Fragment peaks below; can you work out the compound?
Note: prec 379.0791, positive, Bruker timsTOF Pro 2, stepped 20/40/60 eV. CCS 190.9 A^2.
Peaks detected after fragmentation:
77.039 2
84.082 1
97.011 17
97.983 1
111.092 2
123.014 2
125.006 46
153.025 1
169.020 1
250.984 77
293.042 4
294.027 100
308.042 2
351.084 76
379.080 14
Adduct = [M+H]+
Diagnostic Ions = 77.039 = phenyl
Formula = C17H18N2O4S2
Name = 4-[5-(benzenesulfonyl)thiophene-2-carbonyl]-3,3-dimethylpiperazin-2-one
Smiles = O=C1NCCN(C(=O)c2ccc(S(=O)(=O)c3ccccc3)s2)C1(C)C
